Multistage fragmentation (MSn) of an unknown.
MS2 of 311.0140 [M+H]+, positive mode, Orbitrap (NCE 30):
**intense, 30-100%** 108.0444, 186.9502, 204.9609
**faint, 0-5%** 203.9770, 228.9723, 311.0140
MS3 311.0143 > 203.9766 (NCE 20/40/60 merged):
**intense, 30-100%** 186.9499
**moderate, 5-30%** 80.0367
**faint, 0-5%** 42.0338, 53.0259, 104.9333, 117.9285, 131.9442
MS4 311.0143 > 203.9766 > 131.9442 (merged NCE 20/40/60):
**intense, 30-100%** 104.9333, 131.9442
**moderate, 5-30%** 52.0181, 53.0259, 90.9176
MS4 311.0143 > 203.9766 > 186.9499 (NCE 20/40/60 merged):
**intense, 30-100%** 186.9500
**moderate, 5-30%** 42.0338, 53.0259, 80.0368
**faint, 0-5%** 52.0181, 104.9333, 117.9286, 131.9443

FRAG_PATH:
C11H12BrN4O2+ -(C6H5NO)-> C5H7BrN3O+ -(H3N)-> C5H4BrN2O+
{"formula": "C11H11BrN4O2", "smiles": "Cc1ccc(C=NNC(=O)c2c(Br)cnn2C)o1"}
